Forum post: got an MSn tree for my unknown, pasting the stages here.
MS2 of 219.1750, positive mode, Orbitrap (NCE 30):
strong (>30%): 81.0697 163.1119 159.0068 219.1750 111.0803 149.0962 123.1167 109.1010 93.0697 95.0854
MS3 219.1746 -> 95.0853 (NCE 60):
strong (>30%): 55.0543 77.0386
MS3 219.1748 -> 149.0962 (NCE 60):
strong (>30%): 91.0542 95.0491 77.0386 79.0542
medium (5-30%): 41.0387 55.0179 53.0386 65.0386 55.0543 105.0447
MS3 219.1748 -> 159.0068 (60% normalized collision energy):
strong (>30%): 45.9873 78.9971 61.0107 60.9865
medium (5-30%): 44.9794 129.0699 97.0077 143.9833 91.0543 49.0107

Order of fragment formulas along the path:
C15H23O+ -(C8H12O)-> C7H11+
C15H23O+ -(C5H10)-> C10H13O+
adduct: [M+H]+
formula: C15H22O
class: Lipids and lipid-like molecules > Prenol lipids > Sesquiterpenoids
np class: Terpenoids; Sesquiterpenoids; Eremophilane sesquiterpenoids
smiles: C=C(C)C1CCC2=CC(=O)CC(C)C2(C)C1
name: Nootkatone
